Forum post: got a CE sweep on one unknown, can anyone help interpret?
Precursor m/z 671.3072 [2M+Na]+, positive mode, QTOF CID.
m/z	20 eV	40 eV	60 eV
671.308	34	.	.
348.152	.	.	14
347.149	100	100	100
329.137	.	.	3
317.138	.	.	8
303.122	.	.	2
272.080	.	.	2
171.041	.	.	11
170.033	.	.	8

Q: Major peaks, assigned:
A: 347.149 C18H20N4NaO2+
Q: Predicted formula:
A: C18H20N4O2
Q: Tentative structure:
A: O=c1cc(CN2CCCOC(c3ccccc3)C2)[nH]c2ccnn12
